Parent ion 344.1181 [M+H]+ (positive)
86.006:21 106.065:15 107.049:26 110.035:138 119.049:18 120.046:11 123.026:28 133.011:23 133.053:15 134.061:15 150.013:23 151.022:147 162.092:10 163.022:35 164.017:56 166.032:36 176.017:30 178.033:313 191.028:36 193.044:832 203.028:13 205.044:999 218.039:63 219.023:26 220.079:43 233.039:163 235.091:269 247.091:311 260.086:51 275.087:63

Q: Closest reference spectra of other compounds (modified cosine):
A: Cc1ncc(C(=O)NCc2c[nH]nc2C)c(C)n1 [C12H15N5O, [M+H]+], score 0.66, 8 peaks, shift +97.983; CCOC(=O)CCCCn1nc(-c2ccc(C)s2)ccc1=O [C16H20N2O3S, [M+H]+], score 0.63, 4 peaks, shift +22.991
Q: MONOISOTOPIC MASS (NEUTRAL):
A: 343.1103
Q: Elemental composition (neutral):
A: C16H17N5O2S
Q: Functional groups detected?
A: amide, benzene ring, thiazole
Q: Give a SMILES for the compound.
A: CC(C)Oc1ccc(-c2csc(NC(=O)Cn3cncn3)n2)cc1
Q: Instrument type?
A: Bruker timsTOF Pro 2
Q: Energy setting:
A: 40 eV
Q: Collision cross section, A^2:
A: 195.4
